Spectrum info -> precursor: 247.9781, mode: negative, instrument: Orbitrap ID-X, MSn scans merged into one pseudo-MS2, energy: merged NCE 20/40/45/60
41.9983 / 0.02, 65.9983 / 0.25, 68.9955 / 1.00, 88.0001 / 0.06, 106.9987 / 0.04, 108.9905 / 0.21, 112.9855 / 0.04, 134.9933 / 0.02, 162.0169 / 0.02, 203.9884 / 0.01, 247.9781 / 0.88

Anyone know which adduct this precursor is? [M-H]-
Determine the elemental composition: C6HF6NO3
Identify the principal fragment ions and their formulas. 106.9987 C3F3N-, 68.9955 CF3-, 65.9983 C3NO-
In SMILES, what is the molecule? O=C(O)c1c(C(F)(F)F)noc1C(F)(F)F
